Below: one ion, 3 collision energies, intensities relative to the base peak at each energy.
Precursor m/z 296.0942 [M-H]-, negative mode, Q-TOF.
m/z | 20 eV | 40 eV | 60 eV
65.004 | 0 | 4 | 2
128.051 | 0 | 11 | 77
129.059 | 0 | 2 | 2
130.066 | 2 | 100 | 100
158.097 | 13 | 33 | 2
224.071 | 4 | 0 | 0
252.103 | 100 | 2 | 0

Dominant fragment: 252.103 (C16H14NO2-) at low energy, 130.066 (C9H8N-) at high energy.
Q: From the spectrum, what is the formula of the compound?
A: C17H15NO4
Q: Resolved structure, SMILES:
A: c12ccccc1C1(CCC1)CN2C(=O)c1cc(C(=O)O)co1
